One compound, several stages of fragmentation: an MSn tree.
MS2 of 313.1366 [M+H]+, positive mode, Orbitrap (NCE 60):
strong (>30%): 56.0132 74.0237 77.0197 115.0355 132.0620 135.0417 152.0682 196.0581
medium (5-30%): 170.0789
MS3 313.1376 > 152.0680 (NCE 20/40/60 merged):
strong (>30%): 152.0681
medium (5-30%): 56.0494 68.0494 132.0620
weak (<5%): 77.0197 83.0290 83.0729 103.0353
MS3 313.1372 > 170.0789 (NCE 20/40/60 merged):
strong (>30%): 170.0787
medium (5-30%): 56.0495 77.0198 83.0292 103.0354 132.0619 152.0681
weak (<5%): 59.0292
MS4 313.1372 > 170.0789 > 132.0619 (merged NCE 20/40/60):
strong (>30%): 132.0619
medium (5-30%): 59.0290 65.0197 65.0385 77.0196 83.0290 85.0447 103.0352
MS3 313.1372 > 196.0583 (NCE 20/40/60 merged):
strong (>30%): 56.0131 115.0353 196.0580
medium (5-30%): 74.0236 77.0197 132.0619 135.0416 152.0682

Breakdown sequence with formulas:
C12H20F3N2O4+ -(C6H11NO4)-> C6H9F3N+
C12H20F3N2O4+ -(C6H9NO3)-> C6H11F3NO+ -(FH3O)-> C6H8F2N+
C12H20F3N2O4+ -(C5H11NO2)-> C7H9F3NO2+
State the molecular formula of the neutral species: C12H19F3N2O4
Putative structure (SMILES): O=C(NCC1COCCO1)N1CCC(O)(C(F)(F)F)CC1
